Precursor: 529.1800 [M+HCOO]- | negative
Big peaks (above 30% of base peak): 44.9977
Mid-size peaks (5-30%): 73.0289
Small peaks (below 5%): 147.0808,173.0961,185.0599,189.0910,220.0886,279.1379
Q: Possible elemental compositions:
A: C25H31ClF2O5 (-2.1 ppm), C22H33N2O6PS (+4.3 ppm), C14H29N8O9P (+4.7 ppm); 161 CHNOPSFCl formulas within 5 ppm
Q: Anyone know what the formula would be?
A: C25H31ClF2O5
Q: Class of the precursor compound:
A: Steroids and steroid derivatives / Pregnane steroids
Q: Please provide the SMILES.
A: CCC(=O)OC1(C(=O)CCl)C(C)CC2C3CC(F)C4=CC(=O)C=CC4(C)C3(F)C(O)CC21C
Q: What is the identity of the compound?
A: Halobetasol propionate
Q: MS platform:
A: Orbitrap ID-X
Q: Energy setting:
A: NCE 60
